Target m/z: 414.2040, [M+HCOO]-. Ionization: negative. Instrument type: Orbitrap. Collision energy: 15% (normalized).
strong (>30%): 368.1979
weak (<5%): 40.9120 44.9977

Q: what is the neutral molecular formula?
C21H27N3O3
What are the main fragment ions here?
368.1979 C21H26N3O3-
Top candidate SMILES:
CCc1cccc2c(CC(=O)N3CCC4(CC3)NC(=O)C(CC)O4)c[nH]c12
